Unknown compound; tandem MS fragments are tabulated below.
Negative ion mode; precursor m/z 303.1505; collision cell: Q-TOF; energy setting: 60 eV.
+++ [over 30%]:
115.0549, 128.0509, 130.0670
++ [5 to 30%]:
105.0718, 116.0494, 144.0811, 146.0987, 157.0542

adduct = [M-H]-
neutral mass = 304.1576
fragments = 157.0542 C10H7NO-; 130.0670 C9H8N-; 128.0509 C9H6N-; 115.0549 C9H7-; 105.0718 C8H9-
formula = C20H20N2O
groups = amide; benzene ring; indole
smiles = CN(C(=O)Cc1c[nH]c2ccccc12)C1Cc2ccccc2C1
